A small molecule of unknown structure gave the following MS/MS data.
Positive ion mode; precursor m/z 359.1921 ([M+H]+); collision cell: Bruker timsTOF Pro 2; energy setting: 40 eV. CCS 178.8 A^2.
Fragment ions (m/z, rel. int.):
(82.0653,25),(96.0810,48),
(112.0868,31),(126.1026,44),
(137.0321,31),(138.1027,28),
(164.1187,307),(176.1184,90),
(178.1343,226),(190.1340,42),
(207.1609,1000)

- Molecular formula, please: C14H21F3N8
- Annotation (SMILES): CC(C)c1nc(C2CCCCN2Cc2nnnn2CC(F)(F)F)n[nH]1
